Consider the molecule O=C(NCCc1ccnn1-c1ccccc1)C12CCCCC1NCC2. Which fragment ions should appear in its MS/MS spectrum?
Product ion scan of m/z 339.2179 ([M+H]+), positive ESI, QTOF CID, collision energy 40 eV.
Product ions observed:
strong (>30%): 124.112 [C8H14N+]
medium (5-30%): 95.086 [C7H11+] 171.092 [C11H11N2+] 188.119 [C11H14N3+]
weak (<5%): 122.096 [C8H12N+] 322.191 [C20H24N3O+]
Collision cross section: 181.1
